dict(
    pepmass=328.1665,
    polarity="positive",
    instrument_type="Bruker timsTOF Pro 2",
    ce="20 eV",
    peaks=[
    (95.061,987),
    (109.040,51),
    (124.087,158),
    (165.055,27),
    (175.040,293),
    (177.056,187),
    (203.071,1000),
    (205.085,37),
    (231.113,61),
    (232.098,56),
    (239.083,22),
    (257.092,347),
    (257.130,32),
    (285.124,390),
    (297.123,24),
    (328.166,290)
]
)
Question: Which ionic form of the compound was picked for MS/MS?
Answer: [M+H]+
Question: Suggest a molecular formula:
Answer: C18H21N3O3
Question: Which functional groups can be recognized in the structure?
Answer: amide; benzene ring; pyrazole
Question: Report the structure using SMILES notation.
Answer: Cn1cc(CN(C)C(=O)C2=Cc3cccc(OCC)c3OC2)cn1
